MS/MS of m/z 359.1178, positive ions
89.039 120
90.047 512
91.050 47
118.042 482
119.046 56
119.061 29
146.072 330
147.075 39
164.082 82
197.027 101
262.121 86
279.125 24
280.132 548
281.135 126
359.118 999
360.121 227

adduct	[M+H]+
candidate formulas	C17H18N4O3S (+1.6 ppm), C19H19ClF4 (-1.7 ppm), C11H18ClF3N6O2 (-7.4 ppm), C13H14N10OS (+9.1 ppm), C22H18N2OS (-9.7 ppm); 103 CHNOPSFCl formulas within 10 ppm
formula	C17H18N4O3S
groups	amide, sulfone, benzene ring, pyrimidine
smiles	Cc1[nH]c2ncnc(NC(=O)c3cccc(CS(C)(=O)=O)c3)c2c1C
name	N-{5,6-dimethyl-7H-pyrrolo[2,3-d]pyrimidin-4-yl}-3-(methanesulfonylmethyl)benzamide
instrument	Bruker timsTOF Pro 2
collision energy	20/40/60 eV combined
ccs	182.1
